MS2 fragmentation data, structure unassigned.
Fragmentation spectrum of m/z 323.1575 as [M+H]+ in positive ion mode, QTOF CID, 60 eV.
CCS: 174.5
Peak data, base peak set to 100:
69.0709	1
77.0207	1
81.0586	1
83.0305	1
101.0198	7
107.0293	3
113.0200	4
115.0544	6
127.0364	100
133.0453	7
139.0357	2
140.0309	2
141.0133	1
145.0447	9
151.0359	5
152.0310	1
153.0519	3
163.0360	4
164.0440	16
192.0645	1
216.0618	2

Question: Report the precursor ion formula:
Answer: C17H21F2N2O2+
Question: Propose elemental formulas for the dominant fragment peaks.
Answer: 164.0440 C10H6F2+, 163.0360 C10H5F2+, 153.0519 C9H7F2+, 151.0359 C9H5F2+, 145.0447 C10H6F+, 133.0453 C9H6F+, 127.0364 C7H5F2+, 113.0200 C6H3F2+
Question: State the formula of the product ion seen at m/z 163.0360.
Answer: C10H5F2+
Question: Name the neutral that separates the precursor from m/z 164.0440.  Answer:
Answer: C7H15N2O2
Question: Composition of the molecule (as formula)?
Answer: C17H20F2N2O2
Question: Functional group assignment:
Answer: amide, nitrile, benzene ring, aryl fluoride
Question: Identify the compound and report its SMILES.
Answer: C(C#N)(CC)(CC)C(=O)NC1CCOC1c1ccc(F)c(F)c1
Question: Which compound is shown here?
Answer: rac-2-cyano-N-[(2R,3S)-2-(3,4-difluorophenyl)oxolan-3-yl]-2-ethylbutanamide
